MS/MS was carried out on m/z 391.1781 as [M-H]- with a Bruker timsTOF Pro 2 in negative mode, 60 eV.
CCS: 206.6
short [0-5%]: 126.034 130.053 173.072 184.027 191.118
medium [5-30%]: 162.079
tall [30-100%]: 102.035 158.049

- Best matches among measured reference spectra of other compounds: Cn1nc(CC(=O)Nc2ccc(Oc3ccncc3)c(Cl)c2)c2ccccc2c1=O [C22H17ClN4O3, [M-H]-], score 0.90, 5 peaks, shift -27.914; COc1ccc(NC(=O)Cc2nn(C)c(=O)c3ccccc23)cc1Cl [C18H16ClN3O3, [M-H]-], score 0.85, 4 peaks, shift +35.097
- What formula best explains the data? C22H24N4O3
- What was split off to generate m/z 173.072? C12H14N2O2
- Structure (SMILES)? CCN(CC)C(=O)c1ccc(NC(=O)Cc2nn(C)c(=O)c3ccccc23)cc1
